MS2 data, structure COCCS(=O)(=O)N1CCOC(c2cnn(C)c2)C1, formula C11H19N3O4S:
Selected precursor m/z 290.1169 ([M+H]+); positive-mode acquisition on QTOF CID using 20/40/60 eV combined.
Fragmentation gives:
83.061 <0.11>[C4H7N2+] 107.061 <0.13>[C6H7N2+] 109.077 <0.18>[C6H9N2+] 111.056 <0.15>[C5H7N2O+] 136.088 <0.47>[C7H10N3+] 166.054 <0.11>[C5H12NO3S+] 167.106 <1.00> 290.118 <0.21>[C11H20N3O4S+]
CCS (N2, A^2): 164.0
